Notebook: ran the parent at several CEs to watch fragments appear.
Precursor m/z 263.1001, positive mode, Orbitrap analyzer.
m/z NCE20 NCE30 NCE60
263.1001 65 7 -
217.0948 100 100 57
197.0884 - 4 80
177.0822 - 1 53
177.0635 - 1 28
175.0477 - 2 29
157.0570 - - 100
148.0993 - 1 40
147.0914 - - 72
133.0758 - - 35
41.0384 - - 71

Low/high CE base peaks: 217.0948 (C10H12F3N2+) / 157.0570 (C7H7F2N2+).
Fragmented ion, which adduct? [M+H]+. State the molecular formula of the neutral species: C11H13F3N2O2. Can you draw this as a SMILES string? c12c(C(F)(F)F)nn(C(CC)C(=O)O)c1CCC2.
